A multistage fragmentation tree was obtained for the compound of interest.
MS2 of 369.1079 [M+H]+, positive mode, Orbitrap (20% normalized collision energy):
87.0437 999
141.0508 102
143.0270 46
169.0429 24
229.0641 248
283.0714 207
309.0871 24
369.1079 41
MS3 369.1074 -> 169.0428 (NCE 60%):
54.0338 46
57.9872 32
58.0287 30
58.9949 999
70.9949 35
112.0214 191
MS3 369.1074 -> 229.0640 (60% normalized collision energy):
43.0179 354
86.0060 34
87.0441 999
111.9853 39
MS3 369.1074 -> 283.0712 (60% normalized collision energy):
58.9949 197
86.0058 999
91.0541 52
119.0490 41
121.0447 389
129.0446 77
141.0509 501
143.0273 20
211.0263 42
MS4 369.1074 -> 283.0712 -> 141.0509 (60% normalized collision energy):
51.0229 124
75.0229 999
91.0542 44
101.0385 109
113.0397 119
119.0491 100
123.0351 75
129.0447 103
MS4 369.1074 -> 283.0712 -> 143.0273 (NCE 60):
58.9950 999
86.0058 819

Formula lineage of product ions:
C17H19F2N2O3S+ -(C10H10F2O2)-> C7H9N2OS+
C17H19F2N2O3S+ -(C8H6F2)-> C9H13N2O3S+
C17H19F2N2O3S+ -(C4H6O2)-> C13H13F2N2OS+ -(C5H6N2OS)-> C8H7F2+
C17H19F2N2O3S+ -(C4H6O2)-> C13H13F2N2OS+ -(C8H6F2)-> C5H7N2OS+
1. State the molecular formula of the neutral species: C17H18F2N2O3S
2. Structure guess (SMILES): CC(c1cc(F)ccc1F)N(C)C(=O)c1cnc(C2(C)OCCO2)s1
